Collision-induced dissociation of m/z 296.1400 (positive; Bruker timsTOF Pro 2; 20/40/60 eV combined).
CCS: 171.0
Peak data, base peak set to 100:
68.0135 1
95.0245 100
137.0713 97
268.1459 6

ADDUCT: [M+H-NH3]+
NEUTRAL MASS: 312.1586
PRECURSOR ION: C17H18N3O2+
NEUTRAL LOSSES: CO (carbon monoxide) to 268.1459
FORMULA: C17H20N4O2
RDBE: 10
GROUPS: amide, benzene ring, pyrazole
NAME: (3S)-2-[1-(propan-2-yl)-1H-pyrazole-4-carbonyl]-1,2,3,4-tetrahydroisoquinoline-3-carboxamide
SMILES: CC(C)n1cc(C(=O)N2Cc3ccccc3CC2C(N)=O)cn1
